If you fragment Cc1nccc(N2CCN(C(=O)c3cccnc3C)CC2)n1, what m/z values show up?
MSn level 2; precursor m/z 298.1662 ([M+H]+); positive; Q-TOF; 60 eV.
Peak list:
65.0391, 9
69.0451, 3
92.0498, 100 C6H6N+
94.0530, 4 C5H6N2+
95.0607, 6 C5H7N2+
109.0762, 4 C6H9N2+
118.0654, 2
120.0448, 19 C7H6NO+
122.0716, 4 C6H8N3+
136.0868, 5 C7H10N3+
189.1022, 3 C11H13N2O+
CCS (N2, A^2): 176.1
